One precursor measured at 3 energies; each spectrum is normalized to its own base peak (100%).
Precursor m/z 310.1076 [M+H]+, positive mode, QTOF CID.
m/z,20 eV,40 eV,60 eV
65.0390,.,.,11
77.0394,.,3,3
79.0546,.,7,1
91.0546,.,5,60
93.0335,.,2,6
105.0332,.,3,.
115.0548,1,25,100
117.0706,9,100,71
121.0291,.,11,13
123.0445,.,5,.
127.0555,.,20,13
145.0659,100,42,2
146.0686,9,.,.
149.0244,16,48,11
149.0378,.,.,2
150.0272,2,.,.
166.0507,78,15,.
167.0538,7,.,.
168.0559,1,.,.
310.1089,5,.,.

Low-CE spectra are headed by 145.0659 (C10H9O+); high-CE spectra are headed by 115.0548 (C9H7+).
FRAGMENTS: 166.0507 C8H8NO3+, 149.0244 C8H5O3+, 145.0659 C10H9O+, 127.0555 C10H7+, 121.0291 C7H5O2+, 117.0706 C9H9+, 115.0548 C9H7+, 91.0546 C7H7+
FORMULA: C18H15NO4
SMILES: O=C(O)c1ccc(C(=O)NCCc2cc3ccccc3o2)cc1
NAME: 4-{[2-(1-benzofuran-2-yl)ethyl]carbamoyl}benzoic acid
